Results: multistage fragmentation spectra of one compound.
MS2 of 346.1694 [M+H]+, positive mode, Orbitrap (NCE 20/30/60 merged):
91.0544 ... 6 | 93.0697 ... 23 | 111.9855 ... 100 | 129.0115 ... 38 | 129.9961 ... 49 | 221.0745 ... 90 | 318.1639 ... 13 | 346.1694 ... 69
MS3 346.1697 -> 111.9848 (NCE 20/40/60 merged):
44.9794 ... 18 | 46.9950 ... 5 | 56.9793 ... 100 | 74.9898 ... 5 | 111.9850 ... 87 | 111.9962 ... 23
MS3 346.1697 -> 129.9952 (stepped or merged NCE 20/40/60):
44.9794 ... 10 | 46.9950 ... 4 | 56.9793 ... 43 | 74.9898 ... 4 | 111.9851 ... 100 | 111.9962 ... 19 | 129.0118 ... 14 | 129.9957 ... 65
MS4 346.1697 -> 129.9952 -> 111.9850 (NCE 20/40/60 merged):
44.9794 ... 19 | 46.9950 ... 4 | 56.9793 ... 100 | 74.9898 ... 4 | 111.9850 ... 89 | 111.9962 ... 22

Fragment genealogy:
C17H24N5OS+ -(C13H22N4)-> C4H2NOS+
{"formula": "C17H23N5OS", "smiles": "n1(C2CC3CCC(C2)N3C(=O)c2cscn2)cc(C(C)(C)C)nn1"}
